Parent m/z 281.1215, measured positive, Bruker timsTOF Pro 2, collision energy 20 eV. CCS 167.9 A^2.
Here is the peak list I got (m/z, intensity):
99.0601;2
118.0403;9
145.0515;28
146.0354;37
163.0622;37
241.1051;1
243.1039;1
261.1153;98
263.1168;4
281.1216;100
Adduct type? [M+H]+
Formula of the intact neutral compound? C13H14F2N4O
Output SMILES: C1(NC(=O)c2ccc3nc[nH]c3n2)CCC(F)(F)CC1
